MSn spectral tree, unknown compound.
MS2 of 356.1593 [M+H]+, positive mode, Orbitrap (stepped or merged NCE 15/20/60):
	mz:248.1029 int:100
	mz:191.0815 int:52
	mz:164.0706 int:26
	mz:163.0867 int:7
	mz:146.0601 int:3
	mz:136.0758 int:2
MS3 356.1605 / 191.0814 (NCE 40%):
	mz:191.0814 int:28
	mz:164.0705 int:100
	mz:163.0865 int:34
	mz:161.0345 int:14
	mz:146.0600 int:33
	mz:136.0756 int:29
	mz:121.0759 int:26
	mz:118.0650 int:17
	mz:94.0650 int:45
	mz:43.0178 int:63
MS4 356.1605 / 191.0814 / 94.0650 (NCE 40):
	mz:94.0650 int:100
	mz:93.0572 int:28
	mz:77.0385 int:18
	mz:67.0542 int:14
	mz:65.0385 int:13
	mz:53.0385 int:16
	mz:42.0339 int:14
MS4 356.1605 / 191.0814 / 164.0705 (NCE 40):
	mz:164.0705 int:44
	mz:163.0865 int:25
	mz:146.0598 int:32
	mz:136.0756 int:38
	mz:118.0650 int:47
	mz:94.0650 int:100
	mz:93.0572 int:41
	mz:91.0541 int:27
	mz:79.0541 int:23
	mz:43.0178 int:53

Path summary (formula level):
C19H22N3O4+, minus C9H11NO2 gives C10H11N2O2+, minus C4H3NO2 gives C6H8N+
C19H22N3O4+, minus C9H11NO2 gives C10H11N2O2+, minus CHN gives C9H10NO2+
formula: C19H21N3O4
smiles: COc1ccc(C2=C(C(C)=O)C(C)Nc3c2c(=O)n(C)c(=O)n3C)cc1
